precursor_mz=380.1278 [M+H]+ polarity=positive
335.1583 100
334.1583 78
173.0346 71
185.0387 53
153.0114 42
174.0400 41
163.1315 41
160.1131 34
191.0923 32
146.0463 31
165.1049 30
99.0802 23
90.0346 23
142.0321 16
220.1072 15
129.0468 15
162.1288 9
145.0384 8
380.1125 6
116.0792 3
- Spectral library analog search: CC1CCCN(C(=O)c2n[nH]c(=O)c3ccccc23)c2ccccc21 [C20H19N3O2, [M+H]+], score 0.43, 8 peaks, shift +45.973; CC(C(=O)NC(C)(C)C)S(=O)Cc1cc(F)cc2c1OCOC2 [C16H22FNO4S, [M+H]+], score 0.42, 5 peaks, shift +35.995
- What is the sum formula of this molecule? C17H21N3O5S
- Which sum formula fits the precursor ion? C17H22N3O5S+
- Exercise: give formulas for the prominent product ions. 153.0114 C6H5N2OS+; 129.0468 C5H9N2S+; 90.0346 C6H4N+
- Molecular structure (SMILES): CC(C)Oc1c(NS(=O)(=O)c2c(C3CC3)cnn2C)cccc1C(=O)O
- Instrument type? Bruker timsTOF Pro 2
- CE: 20/40/60 eV combined
- CCS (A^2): 259.9
